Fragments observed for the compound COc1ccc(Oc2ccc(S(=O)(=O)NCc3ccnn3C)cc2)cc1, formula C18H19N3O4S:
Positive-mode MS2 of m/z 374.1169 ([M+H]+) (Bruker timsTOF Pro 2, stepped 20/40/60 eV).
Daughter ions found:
<peaks>
83.0608 : 33
95.0612 : 74
96.0599 : 11
110.0721 : 25
171.0810 : 15
199.0760 : 32
263.0374 : 7
374.1177 : 100
</peaks>
